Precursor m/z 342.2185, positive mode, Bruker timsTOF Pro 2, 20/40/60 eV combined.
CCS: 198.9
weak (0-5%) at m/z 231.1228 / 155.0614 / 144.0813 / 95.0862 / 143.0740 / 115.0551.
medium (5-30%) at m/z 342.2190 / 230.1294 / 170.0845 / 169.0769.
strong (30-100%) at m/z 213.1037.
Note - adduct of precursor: [M+H]+. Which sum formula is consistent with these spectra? C20H27N3O2. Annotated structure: Cc1cc(C)cc(-n2nc(C(=O)NC3CCC(CO)CC3)cc2C)c1.
